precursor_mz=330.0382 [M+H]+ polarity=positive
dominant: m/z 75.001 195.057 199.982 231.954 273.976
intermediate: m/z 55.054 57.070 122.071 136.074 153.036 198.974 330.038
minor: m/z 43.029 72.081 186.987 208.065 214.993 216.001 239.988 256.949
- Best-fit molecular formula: C11H16BrN5S
- Identify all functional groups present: pyrazole, aryl bromide
- What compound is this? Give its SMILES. c1(Br)c(-c2nnc(NCC(C)C)s2)nn(C)c1C
- Instrument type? Orbitrap ID-X
- Energy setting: NCE 45%
